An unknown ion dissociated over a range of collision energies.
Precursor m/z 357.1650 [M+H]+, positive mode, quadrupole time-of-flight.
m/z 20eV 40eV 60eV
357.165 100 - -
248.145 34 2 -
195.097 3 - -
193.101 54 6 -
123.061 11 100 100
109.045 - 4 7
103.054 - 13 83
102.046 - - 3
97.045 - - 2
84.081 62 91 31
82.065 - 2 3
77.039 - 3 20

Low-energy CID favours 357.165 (C17H26FN2O3S+), whereas high-energy CID favours 123.061 (C8H8F+).
Top-ranked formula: C17H25FN2O3S
Write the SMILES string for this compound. C1CN(C(=O)CC(C)c2ccc(F)cc2)CCC1N(C)S(C)(=O)=O
